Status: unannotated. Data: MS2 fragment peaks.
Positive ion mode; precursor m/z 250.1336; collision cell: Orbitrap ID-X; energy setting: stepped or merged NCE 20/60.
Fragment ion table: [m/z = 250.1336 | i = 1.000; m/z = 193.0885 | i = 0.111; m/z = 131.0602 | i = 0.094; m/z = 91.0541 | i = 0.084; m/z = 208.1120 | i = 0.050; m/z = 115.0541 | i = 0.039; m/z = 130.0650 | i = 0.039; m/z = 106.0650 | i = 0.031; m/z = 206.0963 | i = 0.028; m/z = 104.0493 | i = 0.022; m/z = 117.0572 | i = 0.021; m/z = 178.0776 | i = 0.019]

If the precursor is [M+H]+, then M = 250.1336 - 1.0073 = 249.1263 Da.
Candidates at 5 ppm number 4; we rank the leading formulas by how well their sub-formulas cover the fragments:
C16H15N3 -1.1 ppm, 100%
C6H13F2N9 +0.5 ppm, 91%
C8H16F5N3 -0.5 ppm, 5%
C8H19N5O2S +1.5 ppm, 0%
Selected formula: C16H15N3 (error -1.1 ppm, RDBE 11).
Key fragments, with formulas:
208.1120 C15H14N+, loss of CH2N2
193.0885 C14H11N+, loss of C2H5N2
131.0602 C8H7N2+, loss of C8H9N
130.0650 C9H8N+, loss of C7H8N2
115.0541 C9H7+, loss of C7H9N3
106.0650 C7H8N+, loss of C9H8N2
91.0541 C7H7+, loss of C9H9N3; benzyl/tropylium
Rough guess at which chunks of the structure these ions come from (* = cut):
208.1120 *CC1c2ccccc2Cc2ccccc2N1*
193.0885 *C1c2ccccc2Cc2ccccc2N1*
We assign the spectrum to epinastine, formula C16H15N3, SMILES NC1=NCC2c3ccccc3Cc3ccccc3N12.
